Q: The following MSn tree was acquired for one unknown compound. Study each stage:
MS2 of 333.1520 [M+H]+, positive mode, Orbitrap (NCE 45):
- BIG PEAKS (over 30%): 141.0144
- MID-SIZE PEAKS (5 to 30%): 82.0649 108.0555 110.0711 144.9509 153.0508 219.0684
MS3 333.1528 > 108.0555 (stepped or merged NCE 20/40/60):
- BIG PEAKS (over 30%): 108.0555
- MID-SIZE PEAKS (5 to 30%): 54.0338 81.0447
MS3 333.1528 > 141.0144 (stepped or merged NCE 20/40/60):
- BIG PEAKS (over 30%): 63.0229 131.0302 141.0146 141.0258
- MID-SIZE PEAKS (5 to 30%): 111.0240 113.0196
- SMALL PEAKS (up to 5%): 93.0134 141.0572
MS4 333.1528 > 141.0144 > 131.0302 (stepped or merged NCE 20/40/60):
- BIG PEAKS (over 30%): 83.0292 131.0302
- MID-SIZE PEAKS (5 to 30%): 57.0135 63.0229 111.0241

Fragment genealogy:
C17H19F2N4O+ -(C12H13F2NO)-> C5H6N3+
C17H19F2N4O+ -(C10H16N4)-> C7H3F2O+
Question: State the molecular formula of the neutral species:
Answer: C17H18F2N4O
Question: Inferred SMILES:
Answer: O=C(c1cc(F)cc(F)c1)N1CCC(c2nncn2C2CC2)CC1
